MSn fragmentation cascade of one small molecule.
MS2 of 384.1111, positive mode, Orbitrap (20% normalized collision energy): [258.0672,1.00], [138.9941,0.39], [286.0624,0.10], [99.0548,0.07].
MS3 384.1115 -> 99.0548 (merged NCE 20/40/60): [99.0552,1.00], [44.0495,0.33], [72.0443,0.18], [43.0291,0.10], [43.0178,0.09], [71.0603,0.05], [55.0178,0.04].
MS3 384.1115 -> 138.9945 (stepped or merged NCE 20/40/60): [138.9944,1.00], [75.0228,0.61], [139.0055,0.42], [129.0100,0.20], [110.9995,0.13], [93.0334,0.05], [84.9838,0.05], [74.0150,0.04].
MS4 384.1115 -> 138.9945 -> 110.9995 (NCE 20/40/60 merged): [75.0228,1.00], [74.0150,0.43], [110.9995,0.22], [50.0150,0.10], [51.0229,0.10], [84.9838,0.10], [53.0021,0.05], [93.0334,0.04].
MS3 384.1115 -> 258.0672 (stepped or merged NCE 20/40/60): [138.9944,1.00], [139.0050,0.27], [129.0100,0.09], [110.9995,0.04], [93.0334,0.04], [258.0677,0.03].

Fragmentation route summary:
C20H19ClN3O3+ -(C16H12ClNO2)-> C4H7N2O+
C20H19ClN3O3+ -(C13H15N3O2)-> C7H4ClO+ -(CO)-> C6H4Cl+
C20H19ClN3O3+ -(C5H6N2O2)-> C15H13ClNO+
{"adduct": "[M+H]+", "formula": "C20H18ClN3O3", "smiles": "Cc1cc(NC(=O)C(Cc2ccccc2)NC(=O)c2ccccc2Cl)no1"}
